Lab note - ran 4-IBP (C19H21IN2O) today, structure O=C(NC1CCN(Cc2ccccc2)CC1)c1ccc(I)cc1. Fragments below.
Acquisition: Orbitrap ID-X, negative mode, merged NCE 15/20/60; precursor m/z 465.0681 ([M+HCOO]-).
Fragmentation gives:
**over 30%** 44.998 126.905 [I-] 419.062 [C19H20IN2O-]
